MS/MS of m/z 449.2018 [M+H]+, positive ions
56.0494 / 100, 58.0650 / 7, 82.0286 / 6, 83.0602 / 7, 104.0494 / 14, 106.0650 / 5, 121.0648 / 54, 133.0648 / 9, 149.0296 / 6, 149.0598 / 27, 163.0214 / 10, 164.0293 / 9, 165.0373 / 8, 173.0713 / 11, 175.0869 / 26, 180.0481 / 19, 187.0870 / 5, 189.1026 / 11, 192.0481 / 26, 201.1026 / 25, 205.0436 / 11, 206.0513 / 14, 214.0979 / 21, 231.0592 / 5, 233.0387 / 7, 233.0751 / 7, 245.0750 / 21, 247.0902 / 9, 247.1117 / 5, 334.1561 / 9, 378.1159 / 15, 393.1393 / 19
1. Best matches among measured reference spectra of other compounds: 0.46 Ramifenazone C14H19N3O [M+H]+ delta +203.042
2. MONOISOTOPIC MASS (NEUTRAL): 448.1933
3. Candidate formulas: C18H34F2O8S (+0.6 ppm), C15H35ClFN6O2PS (-1.6 ppm), C25H28N4O2S (+2.7 ppm); 93 CHNOPSFCl formulas within 5 ppm
4. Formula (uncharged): C25H28N4O2S
5. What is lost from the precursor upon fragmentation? C4H8 (butene) to 393.1393
6. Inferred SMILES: COc1ccc(-n2c(C(C)(C)C)csc2=Nc2c(C)n(C)n(-c3ccccc3)c2=O)cc1
7. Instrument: Orbitrap ID-X
8. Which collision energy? 60% (normalized)
